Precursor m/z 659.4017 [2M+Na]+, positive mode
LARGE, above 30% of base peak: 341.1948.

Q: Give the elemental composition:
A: C17H26N4O2
Q: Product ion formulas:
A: 341.1948 C17H26N4NaO2+
Q: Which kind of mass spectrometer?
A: Bruker timsTOF Pro 2
Q: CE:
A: 20 eV
Q: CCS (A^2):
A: 246.9
